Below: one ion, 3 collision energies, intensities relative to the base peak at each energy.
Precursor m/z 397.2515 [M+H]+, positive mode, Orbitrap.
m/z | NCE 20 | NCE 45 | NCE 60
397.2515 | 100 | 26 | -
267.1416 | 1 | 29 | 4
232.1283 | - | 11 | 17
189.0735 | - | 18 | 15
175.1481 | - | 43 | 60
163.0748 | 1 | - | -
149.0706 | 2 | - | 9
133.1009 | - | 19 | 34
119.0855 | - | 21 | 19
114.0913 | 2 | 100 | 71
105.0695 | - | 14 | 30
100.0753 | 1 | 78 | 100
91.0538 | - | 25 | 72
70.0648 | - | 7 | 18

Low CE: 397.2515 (C21H37N2O3S+) most intense. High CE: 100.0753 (C5H10NO+) most intense.
MS2 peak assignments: 267.1416 C15H23O2S+; 114.0913 C6H12NO+; 100.0753 C5H10NO+; 91.0538 C7H7+; 70.0648 C4H8N+
Proposed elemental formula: C21H36N2O3S
Which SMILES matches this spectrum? CC(C)c1cc(C(C)C)c(S(=O)(=O)NCCN2CCOCC2)c(C(C)C)c1
